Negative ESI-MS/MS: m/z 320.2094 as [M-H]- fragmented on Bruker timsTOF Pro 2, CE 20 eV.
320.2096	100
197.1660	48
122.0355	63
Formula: C16H27N5O2
Rdbe: 6
Smiles: CC1CN(C(=O)C(C)(C)C)CC(C)N1C(=O)Cc1cnnn1C
